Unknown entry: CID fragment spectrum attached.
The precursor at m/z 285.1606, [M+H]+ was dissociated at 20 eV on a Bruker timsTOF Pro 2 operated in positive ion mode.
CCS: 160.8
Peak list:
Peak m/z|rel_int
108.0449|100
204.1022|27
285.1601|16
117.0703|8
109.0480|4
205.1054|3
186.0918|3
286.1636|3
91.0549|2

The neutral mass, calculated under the [M+H]+ assumption, is 285.1606 - 1.0073 = 284.1533 Da.
22 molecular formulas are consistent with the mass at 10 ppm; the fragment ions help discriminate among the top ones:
C17H20N2O2 +3.0 ppm, 93%
C12H21ClN6 +6.0 ppm, 93%
C10H17FN8O +8.4 ppm, 75%
C14H24N2O2S -8.9 ppm, 75%
Candidates C17H20N2O2 and C12H21ClN6 explain the spectrum equally; C17H20N2O2 is correct (+3.0 ppm, RDBE 9).
Sub-formulas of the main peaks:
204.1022 C12H14NO2+, loss of C5H7N
117.0703 C9H9+, loss of C8H12N2O2
108.0449 C6H6NO+, loss of C11H15NO
Fragments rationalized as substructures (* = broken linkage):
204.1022 *C(=O)N1CCOCC1Cc1ccccc1
117.0703 *CC(*)Cc1ccccc1
108.0449 *C(=O)c1cccn1C
So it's Cn1cccc1C(=O)N1CCOCC1Cc1ccccc1, which fits C17H20N2O2.
